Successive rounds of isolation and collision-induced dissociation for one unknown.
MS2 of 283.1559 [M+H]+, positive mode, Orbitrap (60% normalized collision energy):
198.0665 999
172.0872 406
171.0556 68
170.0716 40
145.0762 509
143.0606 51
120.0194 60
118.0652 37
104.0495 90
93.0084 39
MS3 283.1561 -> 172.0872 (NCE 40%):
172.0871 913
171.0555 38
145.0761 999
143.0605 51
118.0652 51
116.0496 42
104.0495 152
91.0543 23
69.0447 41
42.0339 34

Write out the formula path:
C16H19N4O+ -(C6H9NO)-> C10H10N3+
Which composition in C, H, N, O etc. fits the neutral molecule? C16H18N4O. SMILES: O=C(Nc1cnc(-c2ccccc2)nc1)NC1(C)CCC1.
